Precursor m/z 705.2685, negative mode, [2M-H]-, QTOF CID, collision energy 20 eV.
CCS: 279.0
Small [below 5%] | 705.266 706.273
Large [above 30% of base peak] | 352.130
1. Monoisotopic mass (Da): 353.1376
2. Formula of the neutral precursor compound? C19H19N3O4
